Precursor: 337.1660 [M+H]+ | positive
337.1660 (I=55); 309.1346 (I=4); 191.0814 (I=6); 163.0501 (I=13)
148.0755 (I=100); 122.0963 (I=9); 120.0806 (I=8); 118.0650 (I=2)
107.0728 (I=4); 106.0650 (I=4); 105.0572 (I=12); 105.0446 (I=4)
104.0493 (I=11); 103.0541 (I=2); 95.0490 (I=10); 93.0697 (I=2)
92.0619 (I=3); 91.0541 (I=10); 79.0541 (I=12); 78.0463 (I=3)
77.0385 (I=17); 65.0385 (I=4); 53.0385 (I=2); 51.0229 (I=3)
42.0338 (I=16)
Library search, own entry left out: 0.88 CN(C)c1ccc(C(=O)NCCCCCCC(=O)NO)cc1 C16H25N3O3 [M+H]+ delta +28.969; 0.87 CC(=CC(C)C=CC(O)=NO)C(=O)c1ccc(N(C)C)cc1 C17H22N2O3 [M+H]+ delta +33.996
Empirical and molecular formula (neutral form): C19H20N4O2
Unsaturation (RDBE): 12
Canonical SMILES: CCn1cnc2cc(NC(=O)c3ccc(N(C)C)cc3)ccc2c1=O
Name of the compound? 4-(dimethylamino)-N-(3-ethyl-4-oxo-3,4-dihydroquinazolin-7-yl)benzamide
MS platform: Orbitrap ID-X, MSn scans merged into one pseudo-MS2
Collision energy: merged NCE 20/40/45/60
